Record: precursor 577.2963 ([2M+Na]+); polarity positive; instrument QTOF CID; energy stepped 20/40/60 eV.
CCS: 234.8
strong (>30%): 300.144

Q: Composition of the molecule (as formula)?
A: C13H19N5O2
Q: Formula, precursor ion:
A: C26H38N10NaO4+
Q: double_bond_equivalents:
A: 7
